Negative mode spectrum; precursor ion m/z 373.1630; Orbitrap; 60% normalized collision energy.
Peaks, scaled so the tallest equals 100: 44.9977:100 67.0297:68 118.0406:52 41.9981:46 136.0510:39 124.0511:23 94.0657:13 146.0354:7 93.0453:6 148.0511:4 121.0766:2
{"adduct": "[M+HCOO]-", "candidate_formulas": "C16H20N6O2 (+0.1 ppm), C13H29O7P (-0.9 ppm), C15H30ClFO2S (+2.7 ppm), C13H26F2N2O3S (+4.8 ppm); 22 CHNOPSFCl formulas within 5 ppm", "formula": "C16H20N6O2", "fragments": "118.0406 C6H4N3-, 67.0297 C3H3N2-, 41.9981 CNO-", "diagnostic_ions": "41.9981 = cyanate", "smiles": "CNC(=O)c1ccn(C2CCCN(c3ccncc3C(N)=O)C2)n1"}
